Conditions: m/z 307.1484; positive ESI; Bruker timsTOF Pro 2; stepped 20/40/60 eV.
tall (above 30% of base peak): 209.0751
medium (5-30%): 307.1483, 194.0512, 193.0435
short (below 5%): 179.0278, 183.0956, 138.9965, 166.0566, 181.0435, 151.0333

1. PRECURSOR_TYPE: [M+H]+
2. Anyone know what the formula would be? C16H22N2O2S
3. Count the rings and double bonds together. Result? 7
4. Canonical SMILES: C=CC1OCCC1C(=O)Nc1nc2c(s1)CCCC2(C)C
